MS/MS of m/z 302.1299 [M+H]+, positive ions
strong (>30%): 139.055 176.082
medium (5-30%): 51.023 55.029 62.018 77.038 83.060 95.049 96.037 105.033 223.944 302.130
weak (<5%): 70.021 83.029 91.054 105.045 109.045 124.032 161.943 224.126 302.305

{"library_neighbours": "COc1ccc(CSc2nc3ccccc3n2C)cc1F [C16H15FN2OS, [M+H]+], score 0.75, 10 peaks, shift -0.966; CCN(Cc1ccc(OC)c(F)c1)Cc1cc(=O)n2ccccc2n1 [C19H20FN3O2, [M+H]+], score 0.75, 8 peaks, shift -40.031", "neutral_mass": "301.1227", "candidate_formulas": "C16H16FN3O2 (-0.1 ppm), C8H20FN5O4S (+2.1 ppm), C11H17ClFN7 (+2.7 ppm), C10H22Cl2FN5 (-3.3 ppm), C11H16F5N3O (+4.2 ppm); 17 CHNOPSFCl formulas within 5 ppm", "formula": "C16H16FN3O2", "fragments": "176.082 C9H10N3O+; 139.055 C8H8FO+; 109.045 C7H6F+; 105.033 C7H5O+; 96.037 C6H5F+; 77.038 C6H5+; 55.029 C2H3N2+; 51.023 C4H3+", "name": "3-ETHYL-5-{1-[(3-FLUORO-4-METHOXYPHENYL)METHYL]-1H-PYRROL-2-YL}-1,2,4-OXADIAZOLE", "smiles": "n1oc(-c2cccn2Cc2ccc(OC)c(F)c2)nc1CC", "instrument": "Orbitrap ID-X, MSn scans merged into one pseudo-MS2", "collision_energy": "NCE 20/30/40/60 merged"}
